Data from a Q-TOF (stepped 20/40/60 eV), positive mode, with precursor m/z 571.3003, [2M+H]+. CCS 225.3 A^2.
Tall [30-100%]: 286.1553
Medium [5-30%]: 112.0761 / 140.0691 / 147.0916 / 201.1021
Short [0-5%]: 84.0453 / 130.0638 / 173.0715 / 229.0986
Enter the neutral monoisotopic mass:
285.1477
Which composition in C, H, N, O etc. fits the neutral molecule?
C16H19N3O2
What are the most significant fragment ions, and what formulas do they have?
286.1553 C16H20N3O2+, 229.0986 C13H13N2O2+, 201.1021 C12H13N2O+, 147.0916 C9H11N2+, 112.0761 C6H10NO+, 84.0453 C4H6NO+
Chemical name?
1-ethyl-4-[3-(2-ethylphenyl)-1,2,4-oxadiazol-5-yl]pyrrolidin-2-one
SMILES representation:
CCc1ccccc1-c1noc(C2CC(=O)N(CC)C2)n1
